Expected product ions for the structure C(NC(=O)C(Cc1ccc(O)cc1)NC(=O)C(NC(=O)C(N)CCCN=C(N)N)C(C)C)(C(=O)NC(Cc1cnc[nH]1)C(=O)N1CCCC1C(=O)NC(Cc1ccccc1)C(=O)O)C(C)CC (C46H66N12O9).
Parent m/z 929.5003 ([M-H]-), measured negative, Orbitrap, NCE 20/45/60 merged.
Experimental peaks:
m/z,intensidade
113.072,59
119.050,32
137.072,41
147.045,27
151.088,21
155.082,28
169.098,24
217.134,27
229.166,34
233.103,21
253.178,25
261.123,100
271.189,23
286.188,28
328.210,36
929.501,32
